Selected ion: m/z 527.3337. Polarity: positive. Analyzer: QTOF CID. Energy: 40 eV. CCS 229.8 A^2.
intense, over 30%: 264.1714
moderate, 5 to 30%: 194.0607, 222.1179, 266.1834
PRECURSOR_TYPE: [2M+H]+. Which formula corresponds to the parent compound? C14H21N3O2. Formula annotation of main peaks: 264.1714 C14H22N3O2+. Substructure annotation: amide, imidazole. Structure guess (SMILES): CC1(C(=O)NC2CCc3[nH]cnc3C2)CCCOC1. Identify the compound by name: 3-methyl-N-(4,5,6,7-tetrahydro-1H-1,3-benzodiazol-5-yl)oxane-3-carboxamide.
